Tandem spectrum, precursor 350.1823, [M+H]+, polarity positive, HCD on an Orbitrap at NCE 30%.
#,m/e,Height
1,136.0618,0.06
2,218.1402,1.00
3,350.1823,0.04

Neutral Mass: 349.1750
Candidate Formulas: C16H23N5O4 (+0.1 ppm), C13H27ClF3N3O2 (+1.8 ppm), C10H24N9O3P (+3.0 ppm), C11H23F4N5O3 (+3.8 ppm); 18 CHNOPSFCl formulas within 5 ppm
Formula: C16H23N5O4
Diagnostic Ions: 136.0618 = protonated adenine
Class: Nucleosides, nucleotides, and analogues > Purine nucleosides
Smiles: C1CCCC(Nc2ncnc3c2ncn3C2OC(CO)C(O)C2O)C1
Name: N6-Cyclohexyladenosine
